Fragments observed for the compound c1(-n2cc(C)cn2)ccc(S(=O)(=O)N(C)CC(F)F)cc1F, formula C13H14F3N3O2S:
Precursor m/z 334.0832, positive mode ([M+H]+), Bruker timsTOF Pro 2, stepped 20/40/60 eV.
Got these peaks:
strong:
176.075 / 334.084
medium:
148.056 / 155.061 / 175.067
weak:
121.032 / 128.051 / 129.057
